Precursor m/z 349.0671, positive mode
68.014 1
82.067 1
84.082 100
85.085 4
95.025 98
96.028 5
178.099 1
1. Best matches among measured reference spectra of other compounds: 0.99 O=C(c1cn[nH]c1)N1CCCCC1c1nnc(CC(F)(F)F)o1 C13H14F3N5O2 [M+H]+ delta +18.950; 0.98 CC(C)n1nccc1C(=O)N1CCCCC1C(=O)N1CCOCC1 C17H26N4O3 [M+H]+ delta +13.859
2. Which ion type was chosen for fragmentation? [M+H]+
3. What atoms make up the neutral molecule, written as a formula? C15H17BrN4O
4. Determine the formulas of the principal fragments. 95.025 C4H3N2O+, 84.082 C5H10N+
5. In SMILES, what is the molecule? O=C(c1cn[nH]c1)N1CCCC(Nc2cccc(Br)c2)C1
6. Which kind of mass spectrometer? Bruker timsTOF Pro 2
7. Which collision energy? 60 eV
